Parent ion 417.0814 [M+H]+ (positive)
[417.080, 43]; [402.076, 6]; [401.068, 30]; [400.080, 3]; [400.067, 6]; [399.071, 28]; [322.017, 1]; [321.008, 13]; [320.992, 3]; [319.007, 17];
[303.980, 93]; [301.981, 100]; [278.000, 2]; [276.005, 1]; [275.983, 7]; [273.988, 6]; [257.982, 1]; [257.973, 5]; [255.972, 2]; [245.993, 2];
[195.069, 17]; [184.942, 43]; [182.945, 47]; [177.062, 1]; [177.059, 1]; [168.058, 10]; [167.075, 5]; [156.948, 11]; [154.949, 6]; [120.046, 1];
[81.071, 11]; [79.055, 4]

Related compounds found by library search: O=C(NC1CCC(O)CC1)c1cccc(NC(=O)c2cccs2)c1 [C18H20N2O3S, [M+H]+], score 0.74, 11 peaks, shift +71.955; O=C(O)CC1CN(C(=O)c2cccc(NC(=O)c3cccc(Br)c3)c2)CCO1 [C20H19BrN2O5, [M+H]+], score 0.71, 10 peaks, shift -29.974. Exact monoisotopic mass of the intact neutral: 416.0736. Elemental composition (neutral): C20H21BrN2O3. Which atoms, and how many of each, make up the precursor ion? C20H22BrN2O3+. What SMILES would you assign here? O=C(Nc1cccc(C(=O)NC2CCC(O)CC2)c1)c1cccc(Br)c1. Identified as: 3-(3-bromobenzamido)-N-(4-hydroxycyclohexyl)benzamide. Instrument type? Bruker timsTOF Pro 2. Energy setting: 20/40/60 eV combined. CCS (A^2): 204.1.
